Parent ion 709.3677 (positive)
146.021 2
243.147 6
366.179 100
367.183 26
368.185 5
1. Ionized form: [2M+Na]+
2. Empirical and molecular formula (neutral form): C19H25N3O3
3. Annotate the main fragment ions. 366.179 C19H25N3NaO3+, 243.147 C13H20N2NaO+
4. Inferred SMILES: COc1cccc(C(C)N2CCN(C(=O)Cc3cc(C)on3)CC2)c1
5. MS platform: Bruker timsTOF Pro 2
6. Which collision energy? 20/40/60 eV combined
7. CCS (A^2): 272.1
